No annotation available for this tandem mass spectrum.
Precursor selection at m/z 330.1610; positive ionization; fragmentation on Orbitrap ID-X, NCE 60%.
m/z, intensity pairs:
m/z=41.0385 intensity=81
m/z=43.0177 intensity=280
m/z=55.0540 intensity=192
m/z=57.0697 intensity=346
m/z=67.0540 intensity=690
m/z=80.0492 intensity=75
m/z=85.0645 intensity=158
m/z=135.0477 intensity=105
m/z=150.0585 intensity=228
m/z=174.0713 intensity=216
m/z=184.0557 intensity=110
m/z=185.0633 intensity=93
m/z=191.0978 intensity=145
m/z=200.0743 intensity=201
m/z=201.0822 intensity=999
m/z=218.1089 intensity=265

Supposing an [M+H]+ ion, M works out to 330.1610 - 1.0073 = 329.1537 Da.
21 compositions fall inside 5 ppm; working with C18H20FN3O2 (-0.7 ppm; RDBE 10).
Interpreting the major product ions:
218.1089 C12H13FN3+, loss of C6H8O2
201.0822 C12H10FN2+, loss of C6H11NO2
67.0540 C5H7+, loss of C13H14FN3O2
57.0697 C4H9+, loss of C14H12FN3O2; butyl cation
43.0177 C2H3O+, loss of C16H18FN3O
These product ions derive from O=C(Nc1nn(-c2ccc(F)cc2)c2c1CCC2)C1CCOCC1, molecular formula C18H20FN3O2.
